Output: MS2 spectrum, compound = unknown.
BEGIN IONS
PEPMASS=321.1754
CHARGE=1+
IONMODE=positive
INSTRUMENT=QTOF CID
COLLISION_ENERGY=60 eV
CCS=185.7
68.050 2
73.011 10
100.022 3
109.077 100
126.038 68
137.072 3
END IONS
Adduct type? [M+H]+. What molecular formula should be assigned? C16H24N4OS. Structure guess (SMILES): Cc1csc(C(C)NC(=O)Cc2c(C)nn(C(C)C)c2C)n1.
